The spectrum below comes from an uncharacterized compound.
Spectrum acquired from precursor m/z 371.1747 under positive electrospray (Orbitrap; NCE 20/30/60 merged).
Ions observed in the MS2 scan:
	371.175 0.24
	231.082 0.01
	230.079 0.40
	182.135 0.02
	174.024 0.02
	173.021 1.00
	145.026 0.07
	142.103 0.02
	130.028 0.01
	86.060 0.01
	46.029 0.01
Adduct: [M+H-H2O]+
Neutral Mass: 388.1781
Precursor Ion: C17H23BF3N2O3+
Fragments: 230.079 C11H11F3NO+; 173.021 C8H4F3O+; 145.026 C7H4F3+
Formula: C17H24BF3N2O4
Rdbe: 6
Groups: amide; benzene ring; trifluoromethyl
Smiles: CC(C)CC(NC(=O)C(C)(C)NC(=O)c1ccccc1C(F)(F)F)B(O)O
